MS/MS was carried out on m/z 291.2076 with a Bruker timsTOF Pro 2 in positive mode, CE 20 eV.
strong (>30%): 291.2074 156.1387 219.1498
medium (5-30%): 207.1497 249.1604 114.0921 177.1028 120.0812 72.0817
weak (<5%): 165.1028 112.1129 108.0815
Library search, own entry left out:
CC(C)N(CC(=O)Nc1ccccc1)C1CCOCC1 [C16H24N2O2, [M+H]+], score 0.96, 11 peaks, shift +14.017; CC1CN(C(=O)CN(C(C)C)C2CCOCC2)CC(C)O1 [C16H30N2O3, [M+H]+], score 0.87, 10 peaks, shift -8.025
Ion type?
[M+H]+
Theoretical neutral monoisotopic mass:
290.1994
Possible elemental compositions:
C17H26N2O2 (+3.1 ppm), C16H31ClO2 (-3.2 ppm), C12H27ClN6 (+6.0 ppm), C14H30N2O2S (-8.5 ppm), C12H24F2N6 (-9.4 ppm); 9 CHNOPSFCl formulas within 10 ppm
What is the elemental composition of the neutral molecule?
C17H26N2O2
What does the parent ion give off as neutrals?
C3H6 (propene) to 249.1604
Proposed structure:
Cc1ccc(NC(=O)CN(C(C)C)C2CCOCC2)cc1
